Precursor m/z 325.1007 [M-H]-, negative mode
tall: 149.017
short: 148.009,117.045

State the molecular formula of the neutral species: C18H18N2O2S. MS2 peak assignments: 149.017 C7H5N2S-; 148.009 C7H4N2S-; 117.045 C7H5N2-. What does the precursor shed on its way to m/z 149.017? C11H12O2. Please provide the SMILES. O=C(O)CCn1c(SCCc2ccccc2)nc2ccccc21. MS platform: Orbitrap ID-X. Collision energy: NCE 60%.
